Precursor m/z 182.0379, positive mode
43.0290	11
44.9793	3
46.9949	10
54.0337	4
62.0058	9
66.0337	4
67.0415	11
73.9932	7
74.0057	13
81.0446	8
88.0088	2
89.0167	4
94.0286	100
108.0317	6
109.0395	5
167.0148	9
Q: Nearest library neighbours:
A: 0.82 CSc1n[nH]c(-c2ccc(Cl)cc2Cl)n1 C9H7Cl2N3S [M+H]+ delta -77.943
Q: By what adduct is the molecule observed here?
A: [M+H]+
Q: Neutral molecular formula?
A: C7H7N3OS
Q: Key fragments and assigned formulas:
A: 167.0148 C6H5N3OS+, 46.9949 CH3S+, 44.9793 CHS+
Q: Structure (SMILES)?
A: CSc1n[nH]c(-c2ccco2)n1
Q: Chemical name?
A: 5-(furan-2-yl)-3-methylsulfanyl-1H-1,2,4-triazole
Q: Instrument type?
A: Orbitrap ID-X
Q: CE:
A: 60% (normalized)
